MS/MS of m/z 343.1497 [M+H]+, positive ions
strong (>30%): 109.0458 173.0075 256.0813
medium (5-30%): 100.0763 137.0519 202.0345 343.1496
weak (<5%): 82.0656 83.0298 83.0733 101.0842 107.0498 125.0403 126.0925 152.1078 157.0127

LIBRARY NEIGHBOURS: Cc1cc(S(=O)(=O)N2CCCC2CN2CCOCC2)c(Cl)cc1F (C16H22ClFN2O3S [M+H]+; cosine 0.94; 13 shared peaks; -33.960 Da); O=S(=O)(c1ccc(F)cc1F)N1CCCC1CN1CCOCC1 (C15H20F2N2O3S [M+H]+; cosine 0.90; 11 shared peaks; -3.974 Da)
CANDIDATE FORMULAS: C21H20F2O2 (-2.1 ppm), C16H23FN2O3S (+3.2 ppm), C14H20F2N6S (-4.1 ppm); 62 CHNOPSFCl formulas within 10 ppm
FORMULA: C16H23FN2O3S
PRECURSOR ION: C16H24FN2O3S+
DIAGNOSTIC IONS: 109.0458 = fluorobenzyl, 100.0763 = methylene-morpholinium
SMILES: Cc1ccc(F)c(S(=O)(=O)N2CCCC2CN2CCOCC2)c1
INSTRUMENT: Bruker timsTOF Pro 2
COLLISION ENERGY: 40 eV
CCS: 173.3
